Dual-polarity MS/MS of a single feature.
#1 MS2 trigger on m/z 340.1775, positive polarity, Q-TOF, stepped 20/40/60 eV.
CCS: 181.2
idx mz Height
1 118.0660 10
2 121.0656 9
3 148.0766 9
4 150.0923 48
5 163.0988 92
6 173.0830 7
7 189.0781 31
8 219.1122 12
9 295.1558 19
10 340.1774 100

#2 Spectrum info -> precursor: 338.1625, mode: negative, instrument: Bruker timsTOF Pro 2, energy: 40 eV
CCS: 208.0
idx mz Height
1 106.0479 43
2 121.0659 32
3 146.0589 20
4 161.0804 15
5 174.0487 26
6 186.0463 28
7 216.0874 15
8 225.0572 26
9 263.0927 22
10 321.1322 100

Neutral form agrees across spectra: 339.1702 from 340.1775 as [M+H]+, 339.1698 from 338.1625 as [M-H]-.
Formula: C18H21N5O2
Fragments: from the [M+H]+ precursor, 295.1558 C17H19N4O+; 189.0781 C9H9N4O+; 163.0988 C8H11N4+; 150.0923 C9H12NO+; 118.0660 C8H8N+
Smiles: COc1cccc(CC(N)C(=O)Nc2cnc3c(c2)c(C)nn3C)c1
